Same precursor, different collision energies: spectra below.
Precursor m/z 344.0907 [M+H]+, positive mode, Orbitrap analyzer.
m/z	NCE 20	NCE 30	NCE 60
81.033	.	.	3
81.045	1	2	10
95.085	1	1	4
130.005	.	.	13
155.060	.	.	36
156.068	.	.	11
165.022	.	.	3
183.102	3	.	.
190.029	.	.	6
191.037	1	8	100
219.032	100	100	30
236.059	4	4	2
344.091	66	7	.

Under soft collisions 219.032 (C11H8ClN2O+) leads; under hard collisions 191.037 (C10H8ClN2+) leads.
Question: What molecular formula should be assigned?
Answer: C16H14ClN5O2
Question: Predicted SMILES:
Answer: O=C(Cn1cccn1)N1CCc2nc3ccc(Cl)cn3c(=O)c2C1
